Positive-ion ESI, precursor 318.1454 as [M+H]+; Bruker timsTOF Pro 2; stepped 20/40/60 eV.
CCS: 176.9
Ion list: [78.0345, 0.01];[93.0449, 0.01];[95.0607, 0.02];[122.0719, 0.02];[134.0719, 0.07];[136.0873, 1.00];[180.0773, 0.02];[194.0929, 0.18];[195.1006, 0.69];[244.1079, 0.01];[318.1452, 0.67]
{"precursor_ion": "C16H20N3O4+", "formula": "C16H19N3O4", "groups": "ester, methoxy, benzene ring", "smiles": "COC(=O)C1CCc2nnc(COc3ccc(OC)cc3)n2C1"}
